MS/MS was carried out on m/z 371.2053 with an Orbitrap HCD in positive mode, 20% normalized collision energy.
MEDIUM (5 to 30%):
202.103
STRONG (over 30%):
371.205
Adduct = [M+H]+
Neutral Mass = 370.1980
Formula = C18H25F3N4O
Fragments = 202.103 C10H14F2NO+
Smiles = n1cnc(N(C)C2CCCN(C(=O)C3CC(F)(F)C3)C2)c(F)c1C(C)C
